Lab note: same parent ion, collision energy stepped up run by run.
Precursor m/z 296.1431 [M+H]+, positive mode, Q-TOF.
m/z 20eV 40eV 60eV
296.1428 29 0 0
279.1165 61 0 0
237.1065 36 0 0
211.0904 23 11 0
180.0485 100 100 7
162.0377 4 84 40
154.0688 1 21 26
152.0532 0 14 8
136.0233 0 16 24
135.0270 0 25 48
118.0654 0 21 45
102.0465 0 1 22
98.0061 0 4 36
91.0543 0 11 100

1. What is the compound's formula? C14H21N3O2S
2. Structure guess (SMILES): CC(CC(N)=O)N(C)C(=O)c1scnc1C1CCCC1
